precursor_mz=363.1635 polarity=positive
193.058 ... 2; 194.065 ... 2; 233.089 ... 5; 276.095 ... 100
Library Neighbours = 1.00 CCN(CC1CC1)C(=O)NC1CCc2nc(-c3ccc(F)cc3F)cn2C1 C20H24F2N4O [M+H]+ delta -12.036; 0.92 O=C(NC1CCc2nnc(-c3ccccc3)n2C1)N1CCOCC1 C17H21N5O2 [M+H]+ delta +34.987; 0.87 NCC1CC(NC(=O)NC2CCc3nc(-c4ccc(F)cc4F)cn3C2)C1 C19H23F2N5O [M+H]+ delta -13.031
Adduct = [M+H]+
Candidate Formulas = C18H20F2N4O2 (+2.2 ppm), C18H29ClFO2P (-4.3 ppm), C11H26N2O11 (+7.1 ppm); 79 CHNOPSFCl formulas within 10 ppm
Formula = C18H20F2N4O2
Precursor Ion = C18H21F2N4O2+
Smiles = O=C(NC1CCc2nc(-c3ccc(F)cc3F)cn2C1)N1CCOCC1
Instrument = Bruker timsTOF Pro 2
Collision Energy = 40 eV
Ccs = 188.2
